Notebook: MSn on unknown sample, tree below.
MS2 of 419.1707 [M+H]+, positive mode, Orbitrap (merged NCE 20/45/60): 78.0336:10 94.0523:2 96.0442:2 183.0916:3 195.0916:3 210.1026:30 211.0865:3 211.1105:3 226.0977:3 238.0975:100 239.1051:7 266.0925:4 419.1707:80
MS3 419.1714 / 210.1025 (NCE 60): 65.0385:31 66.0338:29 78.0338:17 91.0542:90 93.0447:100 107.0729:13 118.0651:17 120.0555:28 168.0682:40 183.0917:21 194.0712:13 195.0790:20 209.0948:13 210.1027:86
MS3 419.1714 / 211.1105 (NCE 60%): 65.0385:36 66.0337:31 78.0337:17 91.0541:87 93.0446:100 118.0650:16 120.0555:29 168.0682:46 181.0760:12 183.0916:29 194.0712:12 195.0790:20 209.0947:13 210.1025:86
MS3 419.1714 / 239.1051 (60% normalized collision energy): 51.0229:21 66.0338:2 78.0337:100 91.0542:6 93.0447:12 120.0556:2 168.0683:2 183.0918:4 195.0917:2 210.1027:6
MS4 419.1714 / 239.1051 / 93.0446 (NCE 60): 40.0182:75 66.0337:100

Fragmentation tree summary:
C23H23N4O4+, minus C10H11NO4 gives C13H12N3+
C23H23N4O4+, minus C10H10NO4 gives C13H13N3+
C23H23N4O4+, minus C9H10NO3 gives C14H13N3O+
- Deduce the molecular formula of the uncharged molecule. C23H22N4O4
- In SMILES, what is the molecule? COc1ccc(OC)c(NC(=O)Cn2c(=O)n(-c3ccc(C)cc3)c3ncccc32)c1
- Compound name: N-(2,5-DIMETHOXYPHENYL)-2-[3-(4-METHYLPHENYL)-2-OXO-1H,2H,3H-IMIDAZO[4,5-B]PYRIDIN-1-YL]ACETAMIDE
